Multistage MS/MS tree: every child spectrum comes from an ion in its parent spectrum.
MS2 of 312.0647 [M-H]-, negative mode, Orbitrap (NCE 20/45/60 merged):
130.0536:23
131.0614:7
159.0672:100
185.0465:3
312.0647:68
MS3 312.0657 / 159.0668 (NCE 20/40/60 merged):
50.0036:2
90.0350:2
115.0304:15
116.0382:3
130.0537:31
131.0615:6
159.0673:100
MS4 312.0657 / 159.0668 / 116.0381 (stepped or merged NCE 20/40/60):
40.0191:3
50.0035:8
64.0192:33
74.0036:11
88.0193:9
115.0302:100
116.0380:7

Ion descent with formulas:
C15H11ClN5O-, minus C7H4ClNO gives C8H7N4-, minus CH3N2 gives C7H4N2-
{"formula": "C15H12ClN5O", "smiles": "O=C(Cc1nc(-c2ccccn2)n[nH]1)Nc1ccc(Cl)cc1"}
